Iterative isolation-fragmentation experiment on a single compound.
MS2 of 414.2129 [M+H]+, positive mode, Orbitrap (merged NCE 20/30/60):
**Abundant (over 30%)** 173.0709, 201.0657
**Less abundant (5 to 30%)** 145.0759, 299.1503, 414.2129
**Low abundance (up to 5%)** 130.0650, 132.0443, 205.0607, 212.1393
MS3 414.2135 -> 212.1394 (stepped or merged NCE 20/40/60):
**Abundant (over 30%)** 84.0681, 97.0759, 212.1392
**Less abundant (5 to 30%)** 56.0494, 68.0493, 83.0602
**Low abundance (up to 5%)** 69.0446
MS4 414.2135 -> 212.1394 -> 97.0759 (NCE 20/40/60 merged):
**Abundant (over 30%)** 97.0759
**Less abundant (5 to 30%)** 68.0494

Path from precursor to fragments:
C21H28N5O4+ -(C11H10N2O2)-> C10H18N3O2+ -(C5H9NO2)-> C5H9N2+
FORMULA: C21H27N5O4
SMILES: O=C(CN1CCN(C(=O)c2ccc(-n3c(C)c[nH]c3=O)cc2)CC1)N1CCOCC1
